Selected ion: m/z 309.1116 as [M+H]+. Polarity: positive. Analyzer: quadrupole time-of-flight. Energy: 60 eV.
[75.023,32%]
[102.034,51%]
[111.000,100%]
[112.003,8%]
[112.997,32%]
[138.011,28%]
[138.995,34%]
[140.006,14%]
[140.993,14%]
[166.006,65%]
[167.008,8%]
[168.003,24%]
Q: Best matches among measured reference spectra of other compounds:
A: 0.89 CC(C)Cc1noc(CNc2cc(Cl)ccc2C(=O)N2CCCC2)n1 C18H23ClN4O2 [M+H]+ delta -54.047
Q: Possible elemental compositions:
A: C7H16F4N6OS (+0.3 ppm), C14H17ClN4O2 (+1.0 ppm), C9H18Cl2N8 (+3.8 ppm); 56 CHNOPSFCl formulas within 10 ppm
Q: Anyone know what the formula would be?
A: C14H17ClN4O2
Q: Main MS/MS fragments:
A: 166.006 C8H5ClNO+, 111.000 C6H4Cl+, 102.034 C7H4N+
Q: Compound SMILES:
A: CCc1noc(CNc2cc(Cl)ccc2C(=O)N(C)C)n1
Q: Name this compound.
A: 4-chloro-2-{[(3-ethyl-1,2,4-oxadiazol-5-yl)methyl]amino}-N,N-dimethylbenzamide
